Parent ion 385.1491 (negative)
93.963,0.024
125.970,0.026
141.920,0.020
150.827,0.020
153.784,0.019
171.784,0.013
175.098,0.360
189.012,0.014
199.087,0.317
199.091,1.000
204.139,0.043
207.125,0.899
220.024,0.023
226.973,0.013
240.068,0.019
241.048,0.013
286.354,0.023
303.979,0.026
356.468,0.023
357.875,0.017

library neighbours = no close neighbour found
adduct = [M-H]-
candidate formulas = C17H21F3N4O3 (-0.5 ppm), C18H26O9 (-3.4 ppm), C20H29ClFO2P (-3.6 ppm), C12H21F3N6O5 (+9.9 ppm); 110 CHNOPSFCl formulas within 10 ppm
formula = C17H21F3N4O3
groups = alcohol, methoxy, benzene ring, piperidine, pyrimidine, trifluoromethyl
smiles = COc1cc2nc(N3CCC(C(F)(F)F)C(CO)C3)nc(N)c2cc1OC
name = [1-(4-amino-6,7-dimethoxyquinazolin-2-yl)-4-(trifluoromethyl)piperidin-3-yl]methanol
instrument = Bruker timsTOF Pro 2
collision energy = 40 eV
ccs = 202.6
